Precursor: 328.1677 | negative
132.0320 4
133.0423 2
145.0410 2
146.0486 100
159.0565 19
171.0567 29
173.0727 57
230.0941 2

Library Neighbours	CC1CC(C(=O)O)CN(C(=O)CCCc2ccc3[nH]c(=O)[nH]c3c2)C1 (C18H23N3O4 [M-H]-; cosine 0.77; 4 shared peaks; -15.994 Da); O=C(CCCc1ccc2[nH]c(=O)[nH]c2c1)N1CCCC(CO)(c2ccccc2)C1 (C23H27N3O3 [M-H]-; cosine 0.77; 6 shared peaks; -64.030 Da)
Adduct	[M-H]-
Candidate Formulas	C11H23N9OS (+1.1 ppm), C16H28NO4P (-1.9 ppm), C18H23N3O3 (+3.1 ppm), C16H20FN7 (-4.4 ppm), C13H29F2N3S2 (-6.4 ppm); 35 CHNOPSFCl formulas within 10 ppm
Formula	C18H23N3O3
Precursor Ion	C18H22N3O3-
Fragments	173.0727 C10H9N2O-, 159.0565 C9H7N2O-, 146.0486 C8H6N2O-
Smiles	O=C(CCCc1ccc2[nH]c(=O)[nH]c2c1)N1CC(C2CCOC2)C1
Name	5-{4-oxo-4-[3-(oxolan-3-yl)azetidin-1-yl]butyl}-2,3-dihydro-1H-1,3-benzodiazol-2-one
Instrument	Bruker timsTOF Pro 2
Collision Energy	60 eV
Ccs	176.0
